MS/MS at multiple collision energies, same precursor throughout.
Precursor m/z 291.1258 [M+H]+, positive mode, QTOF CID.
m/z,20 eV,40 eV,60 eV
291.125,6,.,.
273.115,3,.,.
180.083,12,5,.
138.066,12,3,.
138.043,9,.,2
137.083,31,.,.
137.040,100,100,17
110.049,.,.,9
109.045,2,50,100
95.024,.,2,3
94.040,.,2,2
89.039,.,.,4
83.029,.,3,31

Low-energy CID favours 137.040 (C8H6FO+), whereas high-energy CID favours 109.045 (C7H6F+).
What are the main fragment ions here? 180.083 C10H11FNO+, 138.066 C6H8N3O+, 137.083 C6H9N4+, 137.040 C8H6FO+, 109.045 C7H6F+. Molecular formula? C14H15FN4O2. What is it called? 4-fluoro-2-methyl-N-{2-[(1H-pyrazol-5-yl)formamido]ethyl}benzamide. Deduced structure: Cc1cc(F)ccc1C(=O)NCCNC(=O)c1ccn[nH]1.
